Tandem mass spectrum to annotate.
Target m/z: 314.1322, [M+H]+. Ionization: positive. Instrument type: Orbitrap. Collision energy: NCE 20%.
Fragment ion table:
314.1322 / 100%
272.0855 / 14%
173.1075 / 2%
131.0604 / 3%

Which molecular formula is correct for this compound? C17H19N3OS. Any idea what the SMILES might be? Cc1ccc(C(=O)NCc2ccc3c(c2)ncn3C(C)C)s1. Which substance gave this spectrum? 5-METHYL-N-{[1-(PROPAN-2-YL)-1H-1,3-BENZODIAZOL-5-YL]METHYL}THIOPHENE-2-CARBOXAMIDE.
